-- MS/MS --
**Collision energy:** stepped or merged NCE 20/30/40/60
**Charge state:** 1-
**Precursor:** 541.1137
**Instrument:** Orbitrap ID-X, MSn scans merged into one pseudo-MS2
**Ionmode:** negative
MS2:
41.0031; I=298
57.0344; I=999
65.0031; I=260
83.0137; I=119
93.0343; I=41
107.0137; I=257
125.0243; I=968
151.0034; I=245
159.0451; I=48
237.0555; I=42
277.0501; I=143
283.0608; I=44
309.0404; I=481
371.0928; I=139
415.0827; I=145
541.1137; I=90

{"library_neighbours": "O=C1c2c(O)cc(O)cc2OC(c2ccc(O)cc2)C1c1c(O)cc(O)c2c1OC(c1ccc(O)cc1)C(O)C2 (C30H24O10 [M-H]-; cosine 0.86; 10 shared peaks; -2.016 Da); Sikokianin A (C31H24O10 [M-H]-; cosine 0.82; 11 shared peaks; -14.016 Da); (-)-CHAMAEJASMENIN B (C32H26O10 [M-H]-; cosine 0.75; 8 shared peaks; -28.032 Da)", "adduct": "[M-H]-", "candidate_formulas": "C30H22O10 (-0.6 ppm), C21H31ClO12S (-2.8 ppm), C14H30ClF2N8O4PS2 (-2.9 ppm), C29H18ClF3N6 (-4.4 ppm); 354 CHNOPSFCl formulas within 5 ppm", "formula": "C30H22O10", "precursor_ion": "C30H21O10-", "fragments": "415.0827 C24H15O7-, 309.0404 C17H9O6-, 151.0034 C7H3O4-, 125.0243 C6H5O3-, 107.0137 C6H3O2-, 65.0031 C4HO-, 57.0344 C3H5O-, 41.0031 C2HO-", "np_class": "Shikimates and Phenylpropanoids / Flavonoids / Flavanones", "smiles": "O=C1c2c(O)cc(O)cc2OC(c2ccc(O)cc2)C1C1C(=O)c2c(O)cc(O)cc2OC1c1ccc(O)cc1", "main_family": "Thymelaeaceae"}
